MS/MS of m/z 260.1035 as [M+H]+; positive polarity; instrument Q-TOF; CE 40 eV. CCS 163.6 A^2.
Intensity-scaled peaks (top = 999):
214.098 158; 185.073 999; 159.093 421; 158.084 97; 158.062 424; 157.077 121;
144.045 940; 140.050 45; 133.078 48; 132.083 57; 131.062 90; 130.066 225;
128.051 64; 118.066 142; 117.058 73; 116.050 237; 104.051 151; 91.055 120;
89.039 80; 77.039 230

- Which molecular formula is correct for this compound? C13H13N3O3
- Known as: 2-[(3-methyl-1-phenyl-1H-pyrazol-4-yl)formamido]acetic acid
- Suggested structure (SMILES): Cc1nn(-c2ccccc2)cc1C(=O)NCC(=O)O
